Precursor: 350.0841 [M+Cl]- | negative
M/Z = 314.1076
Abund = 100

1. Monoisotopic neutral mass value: 315.1150
2. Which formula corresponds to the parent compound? C14H19ClFN3O2
3. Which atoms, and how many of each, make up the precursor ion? C14H19Cl2FN3O2-
4. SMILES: Fc1cc(Cl)cc(NC(=O)N2CCN(CC(C)O)CC2)c1
5. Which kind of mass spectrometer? Orbitrap ID-X
6. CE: NCE 20
